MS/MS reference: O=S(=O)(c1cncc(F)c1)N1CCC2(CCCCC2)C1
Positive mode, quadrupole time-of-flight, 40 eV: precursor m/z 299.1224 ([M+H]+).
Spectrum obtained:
{"x": [86.0403, 95.0857, 97.0325, 98.0404, 109.1017, 114.0353, 138.1283, 162.0023], "y": [3, 5, 7, 19, 2, 9, 100, 5], "ion": ["", "C7H11+", "", "C5H5FN+", "C8H13+", "", "C9H16N+", "C5H5FNO2S+"]}
CCS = 172.3
